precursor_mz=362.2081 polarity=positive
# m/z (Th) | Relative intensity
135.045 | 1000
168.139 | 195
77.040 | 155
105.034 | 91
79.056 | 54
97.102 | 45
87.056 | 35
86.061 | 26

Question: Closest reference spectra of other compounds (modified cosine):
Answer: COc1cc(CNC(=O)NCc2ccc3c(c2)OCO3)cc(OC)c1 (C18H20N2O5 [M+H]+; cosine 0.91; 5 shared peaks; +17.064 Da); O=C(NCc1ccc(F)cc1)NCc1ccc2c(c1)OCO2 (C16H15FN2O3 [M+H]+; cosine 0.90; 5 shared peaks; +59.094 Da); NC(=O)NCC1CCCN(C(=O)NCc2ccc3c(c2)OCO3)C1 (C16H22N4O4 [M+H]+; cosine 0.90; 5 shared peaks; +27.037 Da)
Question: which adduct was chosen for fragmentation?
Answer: [M+H]+
Question: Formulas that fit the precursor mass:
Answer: C11H29ClFN7O3 (+1.1 ppm), C19H27N3O4 (+1.8 ppm), C22H26F3N (-2.5 ppm), C19H28ClN5 (-6.9 ppm); 37 CHNOPSFCl formulas within 10 ppm
Question: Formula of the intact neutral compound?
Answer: C19H27N3O4
Question: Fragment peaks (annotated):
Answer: 168.139 C10H18NO+; 135.045 C8H7O2+; 77.040 C6H5+
Question: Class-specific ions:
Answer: 135.045 = methylenedioxybenzyl or methoxybenzoyl; 77.040 = phenyl
Question: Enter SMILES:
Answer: C1(CC(=O)NCCNC(=O)NCc2ccc3c(c2)OCO3)CCCCC1
Question: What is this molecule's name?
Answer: N-[2-({[(1,3-dioxaindan-5-yl)methyl]carbamoyl}amino)ethyl]-2-cyclohexylacetamide
Question: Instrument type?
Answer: Bruker timsTOF Pro 2
Question: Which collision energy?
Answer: 60 eV
Question: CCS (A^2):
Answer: 197.4
